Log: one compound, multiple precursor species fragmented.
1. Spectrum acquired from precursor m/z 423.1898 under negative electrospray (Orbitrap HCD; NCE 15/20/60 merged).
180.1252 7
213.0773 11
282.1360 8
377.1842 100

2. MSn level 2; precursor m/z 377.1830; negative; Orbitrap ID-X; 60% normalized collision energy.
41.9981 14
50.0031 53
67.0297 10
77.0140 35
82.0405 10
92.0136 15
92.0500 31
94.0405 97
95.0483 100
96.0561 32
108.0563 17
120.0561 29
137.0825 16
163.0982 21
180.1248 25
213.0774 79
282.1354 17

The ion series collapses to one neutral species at 378.1916 from 423.1898 as [M+HCOO]-; 378.1903 from 377.1830 as [M-H]-.
1. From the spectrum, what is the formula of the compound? C19H22N8O
2. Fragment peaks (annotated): from the [M+HCOO]- precursor, 377.1842 C19H21N8O-, 282.1360 C15H16N5O-, 213.0773 C11H9N4O-, 180.1252 C8H14N5-
3. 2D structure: Cc1nc(CN2CCN(c3ccc(C(=O)Nc4ccccc4)nn3)CC2)n[nH]1
